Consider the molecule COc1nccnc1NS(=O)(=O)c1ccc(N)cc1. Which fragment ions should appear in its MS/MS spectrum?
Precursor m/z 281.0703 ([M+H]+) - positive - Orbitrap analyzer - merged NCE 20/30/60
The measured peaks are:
65.038(25)
80.049(5)
92.049(52) [C6H6N+]
96.055(2) [C4H6N3+]
108.044(45)
110.060(16)
126.066(10) [C5H8N3O+]
156.012(100) [C6H6NO2S+]
215.093(2)
281.071(14) [C11H13N4O3S+]
